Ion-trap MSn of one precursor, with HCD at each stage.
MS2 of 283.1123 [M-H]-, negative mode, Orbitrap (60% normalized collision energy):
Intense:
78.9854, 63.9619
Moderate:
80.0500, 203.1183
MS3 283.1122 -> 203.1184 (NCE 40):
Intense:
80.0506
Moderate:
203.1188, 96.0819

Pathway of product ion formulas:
C13H19N2O3S- -(CH4O2S)-> C12H15N2O-
1. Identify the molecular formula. C13H20N2O3S
2. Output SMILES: Cc1[nH]ccc1C(=O)N1CCCC(S(C)(=O)=O)CC1
